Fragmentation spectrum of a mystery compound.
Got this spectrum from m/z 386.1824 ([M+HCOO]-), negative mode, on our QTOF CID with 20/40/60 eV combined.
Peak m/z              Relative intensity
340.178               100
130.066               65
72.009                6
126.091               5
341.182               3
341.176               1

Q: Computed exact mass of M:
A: 341.1852
Q: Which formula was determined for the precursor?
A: C19H24N5O4-
Q: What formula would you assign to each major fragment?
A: 340.178 C18H22N5O2-; 126.091 C7H12NO-
Q: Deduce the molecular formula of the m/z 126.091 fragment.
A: C7H12NO-
Q: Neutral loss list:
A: CH2O2 (formic acid from the adduct) to 340.178
Q: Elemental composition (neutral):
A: C18H23N5O2
Q: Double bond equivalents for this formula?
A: 10
Q: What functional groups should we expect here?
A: amide, benzene ring, morpholine
Q: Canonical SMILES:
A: C1(C2COCCN2C(=O)Cn2nnc(Cc3ccccc3C)n2)CC1
